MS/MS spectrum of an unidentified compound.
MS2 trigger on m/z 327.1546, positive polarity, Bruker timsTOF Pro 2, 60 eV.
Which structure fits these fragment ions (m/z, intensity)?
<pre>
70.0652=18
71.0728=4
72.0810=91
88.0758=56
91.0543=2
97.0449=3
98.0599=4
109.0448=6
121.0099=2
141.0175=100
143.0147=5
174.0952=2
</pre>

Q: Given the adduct [M+H]+, what is the neutral mass? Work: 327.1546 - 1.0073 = 326.1473 Da.
44 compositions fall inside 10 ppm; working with C16H23FN2O2S (+2.7 ppm; RDBE 6).
MS2 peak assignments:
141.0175 C7H6FS+, loss of C9H18N2O2
109.0448 C7H6F+, loss of C9H18N2O2S; fluorobenzyl
98.0599 C5H8NO+, loss of C11H16FNOS
88.0758 C4H10NO+, loss of C12H14FNOS
72.0810 C4H10N+, loss of C12H14FNO2S
71.0728 C4H9N+, loss of C12H15FNO2S
70.0652 C4H8N+, loss of C12H16FNO2S
Here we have 2-[(4-fluorophenyl)sulfanyl]-N-[2-methyl-2-(morpholin-4-yl)propyl]acetamide, C16H23FN2O2S, whose SMILES is CC(C)(CNC(=O)CSc1ccc(F)cc1)N1CCOCC1.
